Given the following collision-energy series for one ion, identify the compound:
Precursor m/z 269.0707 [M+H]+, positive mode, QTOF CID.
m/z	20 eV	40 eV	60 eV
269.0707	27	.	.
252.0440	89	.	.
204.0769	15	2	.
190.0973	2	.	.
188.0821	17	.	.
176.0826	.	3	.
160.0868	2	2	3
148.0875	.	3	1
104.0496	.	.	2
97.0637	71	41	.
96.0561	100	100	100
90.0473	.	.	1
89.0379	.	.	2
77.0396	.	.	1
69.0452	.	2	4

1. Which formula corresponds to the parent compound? C10H12N4O3S
2. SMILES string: Cn1ncnc1COc1ccc(S(N)(=O)=O)cc1
3. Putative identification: 4-[(1-methyl-1H-1,2,4-triazol-5-yl)methoxy]benzene-1-sulfonamide
